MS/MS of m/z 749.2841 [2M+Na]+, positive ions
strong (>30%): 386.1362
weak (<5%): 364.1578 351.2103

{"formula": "C22H21NO4", "instrument": "Bruker timsTOF Pro 2", "collision_energy": "40 eV", "ccs": "281.2"}
